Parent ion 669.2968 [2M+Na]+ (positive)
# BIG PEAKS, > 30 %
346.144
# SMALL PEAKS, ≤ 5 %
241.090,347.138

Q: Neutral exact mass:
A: 323.1533
Q: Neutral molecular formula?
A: C17H22FNO4
Q: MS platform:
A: Bruker timsTOF Pro 2
Q: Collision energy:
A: 40 eV
Q: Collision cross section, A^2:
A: 234.0
